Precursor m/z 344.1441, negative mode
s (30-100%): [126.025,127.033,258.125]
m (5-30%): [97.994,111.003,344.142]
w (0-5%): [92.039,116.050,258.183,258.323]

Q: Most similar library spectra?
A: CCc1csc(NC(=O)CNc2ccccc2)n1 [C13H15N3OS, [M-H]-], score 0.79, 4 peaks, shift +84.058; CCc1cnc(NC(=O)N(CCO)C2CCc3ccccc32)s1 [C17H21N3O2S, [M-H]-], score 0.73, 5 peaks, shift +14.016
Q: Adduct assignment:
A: [M-H]-
Q: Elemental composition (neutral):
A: C18H23N3O2S
Q: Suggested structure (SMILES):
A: CCc1cnc(NC(=O)C(c2ccccc2)N2CCC(O)CC2)s1
Q: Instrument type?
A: Bruker timsTOF Pro 2
Q: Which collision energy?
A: 40 eV
Q: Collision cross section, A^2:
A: 191.1
